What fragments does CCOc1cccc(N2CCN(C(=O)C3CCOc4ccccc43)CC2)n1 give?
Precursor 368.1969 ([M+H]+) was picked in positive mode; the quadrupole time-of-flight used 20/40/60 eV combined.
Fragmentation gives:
77.0396 | 51 C6H5+
79.0553 | 57 C6H7+
103.0548 | 58 C8H7+
105.0705 | 511 C8H9+
133.0655 | 780 C9H9O+
137.0716 | 212 C7H9N2O+
165.1029 | 75 C9H13N2O+
180.1140 | 41 C9H14N3O+
206.1294 | 23 C11H16N3O+
208.1451 | 360 C11H18N3O+
368.1979 | 999 C21H26N3O3+
